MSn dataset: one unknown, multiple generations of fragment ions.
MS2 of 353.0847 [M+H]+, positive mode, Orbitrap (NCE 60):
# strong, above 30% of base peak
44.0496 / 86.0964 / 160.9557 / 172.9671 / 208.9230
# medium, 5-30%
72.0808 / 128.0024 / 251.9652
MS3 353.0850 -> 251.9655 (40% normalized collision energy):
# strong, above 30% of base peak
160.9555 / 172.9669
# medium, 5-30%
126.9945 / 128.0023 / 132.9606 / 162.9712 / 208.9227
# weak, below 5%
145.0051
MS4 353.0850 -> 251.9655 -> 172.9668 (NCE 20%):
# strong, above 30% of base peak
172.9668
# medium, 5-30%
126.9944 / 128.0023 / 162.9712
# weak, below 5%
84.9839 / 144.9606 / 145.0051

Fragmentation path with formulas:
C14H23Cl2N2O2S+ -(C6H15N)-> C8H8Cl2NO2S+
{"formula": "C14H22Cl2N2O2S", "smiles": "O=S(=O)(c1ccc(Cl)cc1Cl)N(CCNC(C)C)C(C)C"}
